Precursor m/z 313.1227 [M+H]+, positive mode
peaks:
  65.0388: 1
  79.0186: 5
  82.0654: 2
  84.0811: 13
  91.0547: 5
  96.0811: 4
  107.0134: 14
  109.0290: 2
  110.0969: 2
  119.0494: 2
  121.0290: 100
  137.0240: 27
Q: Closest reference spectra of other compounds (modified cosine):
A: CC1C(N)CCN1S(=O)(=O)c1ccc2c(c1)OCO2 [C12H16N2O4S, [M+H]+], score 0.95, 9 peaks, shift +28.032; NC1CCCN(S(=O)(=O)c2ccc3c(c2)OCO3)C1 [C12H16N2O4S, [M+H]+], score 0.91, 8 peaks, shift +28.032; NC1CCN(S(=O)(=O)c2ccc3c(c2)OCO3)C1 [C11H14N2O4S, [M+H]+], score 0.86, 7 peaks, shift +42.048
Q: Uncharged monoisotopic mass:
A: 312.1144
Q: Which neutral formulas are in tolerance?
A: C14H26ClFS2 (+1.8 ppm), C14H20N2O4S (+3.3 ppm), C16H21ClO4 (+8.3 ppm); 51 CHNOPSFCl formulas within 10 ppm
Q: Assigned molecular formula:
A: C14H20N2O4S
Q: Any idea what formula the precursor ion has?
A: C14H21N2O4S+
Q: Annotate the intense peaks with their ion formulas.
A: 121.0290 C7H5O2+; 107.0134 C6H3O2+; 84.0811 C5H10N+
Q: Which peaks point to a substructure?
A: 84.0811 = tetrahydropyridinium (piperidine type)
Q: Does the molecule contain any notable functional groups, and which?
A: primary amine; sulfonamide; benzene ring; piperidine
Q: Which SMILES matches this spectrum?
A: CC(N)C1CCCCN1S(=O)(=O)c1ccc2c(c1)OCO2
Q: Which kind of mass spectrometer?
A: Bruker timsTOF Pro 2
Q: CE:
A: 60 eV
